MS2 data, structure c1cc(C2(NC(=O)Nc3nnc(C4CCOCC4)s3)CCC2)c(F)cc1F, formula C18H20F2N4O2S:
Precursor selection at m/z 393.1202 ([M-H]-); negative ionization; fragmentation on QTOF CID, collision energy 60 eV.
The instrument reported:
mzs = [66.0105,72.9872,144.0483,159.0365,184.0554,185.0525,187.0678]
intensities = [28,961,22,60,269,49,1000]
CCS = 197.3
